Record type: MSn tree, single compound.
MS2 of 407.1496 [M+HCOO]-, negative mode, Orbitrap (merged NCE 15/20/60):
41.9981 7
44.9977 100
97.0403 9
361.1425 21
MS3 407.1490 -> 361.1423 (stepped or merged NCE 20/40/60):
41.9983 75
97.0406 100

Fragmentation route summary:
C19H24ClN4O4- -(CH2O2)-> C18H22ClN4O2-
{"formula": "C18H23ClN4O2", "smiles": "CCc1nnc(CNc2ccc(C(=O)N3CCCCC3C)c(Cl)c2)o1"}
